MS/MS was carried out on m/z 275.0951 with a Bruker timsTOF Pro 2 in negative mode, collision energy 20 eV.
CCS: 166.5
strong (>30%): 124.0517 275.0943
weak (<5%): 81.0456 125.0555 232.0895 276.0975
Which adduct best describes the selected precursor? [M-H]-. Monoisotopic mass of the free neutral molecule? 276.1023. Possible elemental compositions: C13H13FN4O2 (+0.4 ppm), C12H18ClFN2O2 (-6.2 ppm), C7H18ClFN4O4 (+8.4 ppm), C15H16O5 (+9.4 ppm); 28 CHNOPSFCl formulas within 10 ppm. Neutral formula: C13H13FN4O2. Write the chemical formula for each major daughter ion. 124.0517 C5H6N3O-, 81.0456 C4H5N2-. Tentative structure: C(CC(=O)Nc1cc(C)[nH]c(=O)n1)c1cncc(F)c1.
